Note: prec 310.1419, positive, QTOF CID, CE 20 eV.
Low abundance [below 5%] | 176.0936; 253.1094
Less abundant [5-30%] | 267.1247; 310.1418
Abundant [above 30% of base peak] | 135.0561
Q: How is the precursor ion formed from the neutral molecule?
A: [M+H]+
Q: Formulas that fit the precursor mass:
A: C13H24ClNO5 (+1.0 ppm), C14H28ClNS2 (-1.8 ppm), C15H15N7O (+2.6 ppm), C7H16F5N7O (+3.2 ppm), C14H20ClN5O (-3.3 ppm); 35 CHNOPSFCl formulas within 10 ppm
Q: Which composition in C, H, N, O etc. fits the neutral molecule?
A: C15H15N7O
Q: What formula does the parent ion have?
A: C15H16N7O+
Q: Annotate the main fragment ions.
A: 135.0561 C7H7N2O+
Q: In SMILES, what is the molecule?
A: Cn1nnnc1-c1cccc(NC(=O)c2n[nH]c3c2CCC3)c1
